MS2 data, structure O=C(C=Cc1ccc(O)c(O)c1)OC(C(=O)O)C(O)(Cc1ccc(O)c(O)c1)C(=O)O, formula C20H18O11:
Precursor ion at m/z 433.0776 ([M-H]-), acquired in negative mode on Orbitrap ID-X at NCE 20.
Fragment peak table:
+++ >30%:
271.0445 [C11H11O8-], 179.0347 [C9H7O4-], 253.0340 [C11H9O7-]
++ 5-30%:
181.0502 [C9H9O4-], 191.0346 [C10H7O4-]
+ <5%:
235.0238 [C11H7O6-], 165.0553 [C9H9O3-], 135.0451 [C8H7O2-]
